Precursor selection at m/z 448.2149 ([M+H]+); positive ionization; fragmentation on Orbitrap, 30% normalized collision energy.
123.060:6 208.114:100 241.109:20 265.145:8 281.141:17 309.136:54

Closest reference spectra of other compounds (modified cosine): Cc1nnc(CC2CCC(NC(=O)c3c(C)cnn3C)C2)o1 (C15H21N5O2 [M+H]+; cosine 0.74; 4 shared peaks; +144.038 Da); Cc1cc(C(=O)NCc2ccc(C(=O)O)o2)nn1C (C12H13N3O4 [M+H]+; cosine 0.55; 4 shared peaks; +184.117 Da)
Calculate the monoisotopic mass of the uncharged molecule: 447.2071
Formula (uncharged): C25H26FN5O2
What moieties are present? amide; benzene ring; pyrazole; aryl fluoride
Can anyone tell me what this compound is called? K-Ras-PDEdelta-IN-1
Enter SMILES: Cc1ccc(-n2cc3c(C)nn(CCCC(=O)NCCc4ccc(F)cc4)c(=O)c3n2)cc1
